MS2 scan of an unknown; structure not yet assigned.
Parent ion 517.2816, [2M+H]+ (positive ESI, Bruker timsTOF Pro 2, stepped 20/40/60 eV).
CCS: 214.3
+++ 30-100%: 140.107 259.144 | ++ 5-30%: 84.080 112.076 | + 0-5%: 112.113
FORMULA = C15H18N2O2
GROUPS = lactam; nitrile; benzene ring
SMILES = C1CCCC(=O)N1CCCOc1cccc(C#N)c1
